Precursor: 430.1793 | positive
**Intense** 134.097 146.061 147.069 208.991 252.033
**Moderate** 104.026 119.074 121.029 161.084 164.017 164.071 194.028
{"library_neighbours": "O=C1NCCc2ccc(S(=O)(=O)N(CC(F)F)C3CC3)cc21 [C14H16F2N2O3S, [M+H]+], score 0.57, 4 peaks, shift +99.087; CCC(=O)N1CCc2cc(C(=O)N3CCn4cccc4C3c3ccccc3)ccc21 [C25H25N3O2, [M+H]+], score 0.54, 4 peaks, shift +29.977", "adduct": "[M+H]+", "formula": "C22H27N3O4S", "fragments": "147.069 C9H9NO+, 146.061 C9H8NO+, 134.097 C9H12N+", "groups": "amide; sulfone; tertiary amine; benzene ring; piperazine", "name": "N,N-dimethyl-2-[4-(4-methyl-2-phenylpiperazine-1-carbonyl)benzenesulfonyl]acetamide", "smiles": "CN1CCN(C(=O)c2ccc(S(=O)(=O)CC(=O)N(C)C)cc2)C(c2ccccc2)C1", "instrument": "Bruker timsTOF Pro 2", "collision_energy": "60 eV", "ccs": "202.8"}
